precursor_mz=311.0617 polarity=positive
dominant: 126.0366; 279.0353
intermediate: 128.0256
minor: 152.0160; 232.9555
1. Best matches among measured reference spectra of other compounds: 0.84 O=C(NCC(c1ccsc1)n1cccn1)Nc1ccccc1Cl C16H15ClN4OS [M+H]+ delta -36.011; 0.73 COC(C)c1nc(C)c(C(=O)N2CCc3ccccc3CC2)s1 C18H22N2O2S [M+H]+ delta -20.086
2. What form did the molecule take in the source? [M+H]+
3. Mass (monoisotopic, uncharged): 310.0543
4. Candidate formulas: C12H9ClF2N6 (-0.3 ppm), C14H15ClN2O2S (+0.5 ppm), C13H17Cl2FO3 (+1.8 ppm); 42 CHNOPSFCl formulas within 5 ppm
5. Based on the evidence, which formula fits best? C14H15ClN2O2S
6. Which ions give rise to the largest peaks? 279.0353 C13H12ClN2OS+; 128.0256 C6H7ClN+; 126.0366 C6H8NS+
7. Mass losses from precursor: CH4O (methanol) to 279.0353
8. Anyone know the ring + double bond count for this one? 8
9. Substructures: methoxy, urea, benzene ring, thiophene, aryl chloride
10. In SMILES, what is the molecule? COC(CNC(=O)Nc1ccccc1Cl)c1ccsc1
11. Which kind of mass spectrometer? Orbitrap ID-X
12. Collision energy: 15% (normalized)
